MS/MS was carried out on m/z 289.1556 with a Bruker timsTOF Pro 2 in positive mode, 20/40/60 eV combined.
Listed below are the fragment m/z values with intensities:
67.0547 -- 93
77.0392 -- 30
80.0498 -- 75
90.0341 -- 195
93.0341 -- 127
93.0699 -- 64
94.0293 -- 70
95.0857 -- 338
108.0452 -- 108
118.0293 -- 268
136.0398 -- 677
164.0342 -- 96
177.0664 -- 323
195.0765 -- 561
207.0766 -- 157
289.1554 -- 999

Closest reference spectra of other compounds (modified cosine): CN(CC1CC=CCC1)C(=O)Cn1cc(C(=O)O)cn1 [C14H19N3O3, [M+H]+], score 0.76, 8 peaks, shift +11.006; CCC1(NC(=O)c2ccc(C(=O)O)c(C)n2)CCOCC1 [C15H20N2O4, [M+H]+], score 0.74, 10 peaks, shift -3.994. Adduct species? [M+H]+. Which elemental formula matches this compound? C16H20N2O3. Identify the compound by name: 6-{[(cyclohex-3-en-1-yl)methyl](methyl)carbamoyl}-2-methylpyridine-3-carboxylic acid. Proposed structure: C1C=CCC(CN(C)C(=O)c2ccc(C(=O)O)c(C)n2)C1.
